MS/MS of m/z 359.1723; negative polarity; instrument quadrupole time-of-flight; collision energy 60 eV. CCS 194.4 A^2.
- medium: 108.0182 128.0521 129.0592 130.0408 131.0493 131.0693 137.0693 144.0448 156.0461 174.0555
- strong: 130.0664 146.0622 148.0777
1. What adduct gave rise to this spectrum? [M+HCOO]-
2. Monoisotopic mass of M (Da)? 314.1743
3. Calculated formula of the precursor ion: C18H23N4O4-
4. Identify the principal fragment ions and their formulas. 156.0461 C10H6NO-; 148.0777 C9H10NO-; 146.0622 C9H8NO-; 130.0664 C9H8N-; 128.0521 C9H6N-
5. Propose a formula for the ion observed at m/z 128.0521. C9H6N-
6. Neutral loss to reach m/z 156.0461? C8H17N3O3
7. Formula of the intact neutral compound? C17H22N4O2
8. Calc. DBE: 9
9. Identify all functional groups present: alcohol, urea, benzene ring, pyrazole
10. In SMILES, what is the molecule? CC(C)Cn1cc(NC(=O)NC2c3ccccc3CC2O)cn1
